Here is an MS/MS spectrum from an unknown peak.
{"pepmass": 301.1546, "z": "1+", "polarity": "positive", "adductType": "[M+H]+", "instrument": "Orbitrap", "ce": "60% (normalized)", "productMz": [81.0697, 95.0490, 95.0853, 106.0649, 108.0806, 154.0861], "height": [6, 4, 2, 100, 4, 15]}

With [M+H]+ as the ion type, we get M = 301.1546 - 1.0073 = 300.1473.
Searched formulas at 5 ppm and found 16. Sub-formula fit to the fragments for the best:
C17H20N2O3 -0.2 ppm, 100%
C10H20N8OS -2.5 ppm, 100%
C11H21N6O2P +3.2 ppm, 100%
C14H21FN2O4 -4.0 ppm, 100%
C10H17FN8O2 +4.9 ppm, 100%
Rather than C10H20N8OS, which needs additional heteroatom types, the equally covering C17H20N2O3 is selected (-0.2 ppm, RDBE 9).
Assigned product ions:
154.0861 C8H12NO2+, loss of C9H9NO
108.0806 C7H10N+, loss of C10H11NO3
106.0649 C7H8N+, loss of C10H13NO3
95.0490 C6H7O+, loss of C11H14N2O2
81.0697 C6H9+, loss of C11H12N2O3
This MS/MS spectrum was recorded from CC(=O)N(CN1C(=O)C2CCCCC2C1=O)c1ccccc1, which has the formula C17H20N2O3.
